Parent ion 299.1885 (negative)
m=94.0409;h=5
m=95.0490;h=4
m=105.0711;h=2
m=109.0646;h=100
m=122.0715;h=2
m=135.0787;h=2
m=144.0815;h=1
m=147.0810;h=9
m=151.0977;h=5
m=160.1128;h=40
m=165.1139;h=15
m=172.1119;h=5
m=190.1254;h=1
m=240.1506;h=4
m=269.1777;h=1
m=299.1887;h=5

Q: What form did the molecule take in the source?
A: [M-H]-
Q: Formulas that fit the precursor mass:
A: C17H24N4O (+2.5 ppm), C12H24F4N4 (+6.9 ppm), C16H28O5 (+7.0 ppm), C14H28N4OS (-8.7 ppm); 11 CHNOPSFCl formulas within 10 ppm
Q: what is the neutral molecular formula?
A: C17H24N4O
Q: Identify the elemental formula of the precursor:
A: C17H23N4O-
Q: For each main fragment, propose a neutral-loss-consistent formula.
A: 165.1139 C8H13N4-, 160.1128 C11H14N-, 151.0977 C7H11N4-, 147.0810 C10H11O-, 94.0409 C4H4N3-
Q: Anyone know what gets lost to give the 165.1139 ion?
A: C9H10O
Q: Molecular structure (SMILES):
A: CCc1ccc(C2CN(Cc3n[nH]c(CC)n3)CCO2)cc1
Q: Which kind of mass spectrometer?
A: Bruker timsTOF Pro 2
Q: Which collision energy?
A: 40 eV
Q: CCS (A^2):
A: 183.8
